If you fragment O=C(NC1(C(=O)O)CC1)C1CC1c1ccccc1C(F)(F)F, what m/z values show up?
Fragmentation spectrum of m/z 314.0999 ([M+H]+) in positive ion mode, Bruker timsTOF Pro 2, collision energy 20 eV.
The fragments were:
- LARGE [30-100%]: 213.053 [C11H8F3O+]
- MEDIUM [5-30%]: 193.047	268.095 [C14H13F3NO+]	296.091 [C15H13F3NO2+]
- SMALL [0-5%]: 144.058	185.058 [C10H8F3+]	248.089	314.102 [C15H15F3NO3+]
